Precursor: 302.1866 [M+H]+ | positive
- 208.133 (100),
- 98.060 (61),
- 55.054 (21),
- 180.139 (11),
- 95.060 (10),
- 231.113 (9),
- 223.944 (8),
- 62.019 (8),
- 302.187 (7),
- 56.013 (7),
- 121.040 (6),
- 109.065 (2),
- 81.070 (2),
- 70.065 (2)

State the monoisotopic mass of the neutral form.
301.1790
Predicted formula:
C17H23N3O2
Peak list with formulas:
231.113 C13H15N2O2+; 208.133 C12H18NO2+; 180.139 C11H18NO+; 121.040 C6H5N2O+; 98.060 C5H8NO+; 95.060 C5H7N2+; 56.013 C2H2NO+; 55.054 C4H7+
rdbe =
8
Output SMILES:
O=C(Nc1ccncc1)C1CCCCC1C(=O)N1CCCC1
MS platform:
Orbitrap ID-X, MSn scans merged into one pseudo-MS2
Collision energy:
NCE 20/30/40/60 merged
